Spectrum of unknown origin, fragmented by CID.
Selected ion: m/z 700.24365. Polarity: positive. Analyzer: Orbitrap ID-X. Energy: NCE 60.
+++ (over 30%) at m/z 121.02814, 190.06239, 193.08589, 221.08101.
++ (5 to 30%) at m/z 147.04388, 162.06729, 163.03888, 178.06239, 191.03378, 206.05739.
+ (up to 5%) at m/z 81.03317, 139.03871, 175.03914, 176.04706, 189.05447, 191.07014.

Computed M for [M+NH4]+: 700.24365 - 18.0338 = 682.2098
Note: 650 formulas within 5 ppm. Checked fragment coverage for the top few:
C36H40ClO9P 0.0 ppm, 100%
C30H33F3N4O11 0.0 ppm, 100%
C25H39N4O16P -0.1 ppm, 100%
C41H34ClF3O4 +0.1 ppm, 100%
C31H38O17 -1.6 ppm, 100%
Tie-break: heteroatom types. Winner C31H38O17 (-1.6 ppm, RDBE 13); runner-up C36H40ClO9P needs more element kinds.
The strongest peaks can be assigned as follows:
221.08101 C12H13O4+, loss of C19H29NO13
206.05739 C11H10O4+, loss of C20H32NO13
193.08589 C11H13O3+, loss of C20H29NO14
190.06239 C11H10O3+, loss of C20H32NO14
121.02814 C7H5O2+, loss of C24H37NO15
Fragments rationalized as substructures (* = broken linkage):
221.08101 *C(=O)C=Cc1cc(OC)c(OC)c(OC)c1
193.08589 *C=Cc1cc(OC)c(OC)c(OC)c1
121.02814 *C(=O)c1ccc(O)cc1
Pretty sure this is Tenuifoliside A, C31H38O17, SMILES COc1cc(C=CC(=O)OC2C(O)C(CO)OC2(CO)OC2OC(COC(=O)c3ccc(O)cc3)C(O)C(O)C2O)cc(OC)c1OC.
Some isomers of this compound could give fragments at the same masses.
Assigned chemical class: Cinnamic acids and derivatives / Hydroxycinnamic acids and derivatives
